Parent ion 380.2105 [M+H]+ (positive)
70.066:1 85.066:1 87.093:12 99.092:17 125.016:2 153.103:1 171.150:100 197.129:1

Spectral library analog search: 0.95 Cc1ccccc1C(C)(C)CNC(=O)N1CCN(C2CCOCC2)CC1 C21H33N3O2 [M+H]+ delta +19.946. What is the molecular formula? C20H30ClN3O2. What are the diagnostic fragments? 125.016 = chlorobenzyl. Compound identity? N-[2-(4-chlorophenyl)-2-methylpropyl]-4-(oxan-4-yl)piperazine-1-carboxamide. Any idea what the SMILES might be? C1CN(C(=O)NCC(C)(C)c2ccc(Cl)cc2)CCN1C1CCOCC1. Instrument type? Bruker timsTOF Pro 2. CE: 40 eV. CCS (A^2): 183.3.
